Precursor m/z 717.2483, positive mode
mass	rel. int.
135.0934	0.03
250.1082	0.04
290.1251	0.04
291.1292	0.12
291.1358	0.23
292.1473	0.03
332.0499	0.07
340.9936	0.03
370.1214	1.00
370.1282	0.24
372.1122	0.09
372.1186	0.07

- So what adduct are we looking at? [2M+Na]+
- So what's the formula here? C17H21N3O3S
- Composition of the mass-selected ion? C34H42N6NaO6S2+
- Propose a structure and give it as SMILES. c1(C2CCCN2C(=O)c2cccc(CS(C)(=O)=O)c2)cnn(C)c1
- Instrument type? Bruker timsTOF Pro 2
- Collision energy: 60 eV
- CCS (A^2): 251.7
